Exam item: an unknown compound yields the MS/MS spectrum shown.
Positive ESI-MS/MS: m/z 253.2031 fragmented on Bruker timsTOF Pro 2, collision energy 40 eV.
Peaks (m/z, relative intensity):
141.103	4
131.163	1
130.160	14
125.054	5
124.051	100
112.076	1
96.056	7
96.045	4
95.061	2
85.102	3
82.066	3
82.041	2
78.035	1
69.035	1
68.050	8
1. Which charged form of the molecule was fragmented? [M+H]+
2. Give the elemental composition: C13H24N4O
3. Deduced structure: CCC(CC)CN(CC)C(=O)CCc1c[nH]nn1
